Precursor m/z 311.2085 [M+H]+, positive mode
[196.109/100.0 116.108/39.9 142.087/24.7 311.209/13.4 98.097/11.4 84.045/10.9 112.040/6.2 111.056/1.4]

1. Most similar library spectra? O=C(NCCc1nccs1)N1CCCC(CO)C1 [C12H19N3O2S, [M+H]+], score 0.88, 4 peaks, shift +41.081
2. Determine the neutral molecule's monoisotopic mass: 310.2005
3. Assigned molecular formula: C15H26N4O3
4. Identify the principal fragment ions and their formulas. 196.109 C9H14N3O2+; 142.087 C7H12NO2+; 116.108 C6H14NO+; 112.040 C5H6NO2+; 98.097 C6H12N+; 84.045 C4H6NO+
5. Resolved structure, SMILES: o1nc(C(C)C)nc1CCCNC(=O)N1CC(C)OC(C)C1
6. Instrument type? Bruker timsTOF Pro 2
7. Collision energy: stepped 20/40/60 eV
8. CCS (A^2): 178.5
